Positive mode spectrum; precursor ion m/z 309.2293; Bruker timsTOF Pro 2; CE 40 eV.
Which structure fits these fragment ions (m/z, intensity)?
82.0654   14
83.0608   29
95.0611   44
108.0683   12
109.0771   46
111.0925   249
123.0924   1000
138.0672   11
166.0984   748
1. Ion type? [M+H]+
2. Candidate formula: C16H28N4O2
3. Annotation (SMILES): CCc1nn(C)cc1CNC(=O)NC1CC(C)(C)OC1(C)C
